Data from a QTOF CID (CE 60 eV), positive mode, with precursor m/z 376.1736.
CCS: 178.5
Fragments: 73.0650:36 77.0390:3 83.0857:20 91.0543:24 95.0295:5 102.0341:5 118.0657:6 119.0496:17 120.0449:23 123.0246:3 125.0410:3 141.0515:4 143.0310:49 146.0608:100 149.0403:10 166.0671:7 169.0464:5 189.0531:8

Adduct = [M+H]+
Formula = C18H24F3NO4
Groups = ester, amide, methoxy, benzene ring, trifluoromethyl
Smiles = COC(=O)C(C)(C)C(C)(C)NC(=O)C(C)Oc1ccccc1C(F)(F)F
